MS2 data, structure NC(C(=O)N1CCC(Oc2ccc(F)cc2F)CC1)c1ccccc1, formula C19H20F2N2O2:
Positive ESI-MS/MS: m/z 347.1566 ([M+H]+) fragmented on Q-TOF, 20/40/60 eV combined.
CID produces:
91.0553 41
104.0627 33
106.0660 155
118.0659 36
130.0671 31
131.0741 29
172.1128 392
212.0890 29 "C11H12F2NO+"
214.1046 71 "C11H14F2NO+"
302.1364 999 "C18H18F2NO+"
330.1308 45 "C19H18F2NO2+"
347.1574 80 "C19H21F2N2O2+"
CCS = 181.6
